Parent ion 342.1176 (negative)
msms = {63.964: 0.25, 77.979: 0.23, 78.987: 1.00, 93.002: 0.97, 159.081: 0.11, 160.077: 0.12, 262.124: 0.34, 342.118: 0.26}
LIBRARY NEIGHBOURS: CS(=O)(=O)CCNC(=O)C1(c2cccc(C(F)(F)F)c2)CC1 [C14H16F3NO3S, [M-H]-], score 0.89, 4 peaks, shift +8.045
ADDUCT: [M-H]-
FORMULA: C19H21NO3S
SMILES: CS(=O)(=O)CC(NC(=O)c1ccc2c(c1)CCC2)c1ccccc1
NAME: N-(2-methanesulfonyl-1-phenylethyl)-2,3-dihydro-1H-indene-5-carboxamide
INSTRUMENT: Bruker timsTOF Pro 2
COLLISION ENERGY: stepped 20/40/60 eV
CCS: 188.9
